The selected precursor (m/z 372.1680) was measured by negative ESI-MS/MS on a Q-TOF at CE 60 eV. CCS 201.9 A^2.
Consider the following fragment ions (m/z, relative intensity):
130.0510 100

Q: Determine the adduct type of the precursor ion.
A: [M-H]-
Q: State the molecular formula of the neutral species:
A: C18H23N5O4
Q: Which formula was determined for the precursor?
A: C18H22N5O4-
Q: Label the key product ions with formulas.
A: 130.0510 C5H8NO3-
Q: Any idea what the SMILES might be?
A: Cc1cc(C)nc(-n2nc(C)c(CC(=O)N3CCOC(C(=O)O)C3)c2C)n1
